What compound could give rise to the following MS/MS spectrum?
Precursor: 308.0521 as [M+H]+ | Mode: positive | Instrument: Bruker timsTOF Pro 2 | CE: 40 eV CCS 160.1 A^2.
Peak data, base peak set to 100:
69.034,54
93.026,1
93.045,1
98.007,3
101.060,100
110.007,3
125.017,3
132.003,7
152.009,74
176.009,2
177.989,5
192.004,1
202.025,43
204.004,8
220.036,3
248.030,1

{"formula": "C10H11F2N3O4S", "smiles": "COC(=O)C1CCC(C(=O)Nc2nnc(C(F)F)s2)O1"}
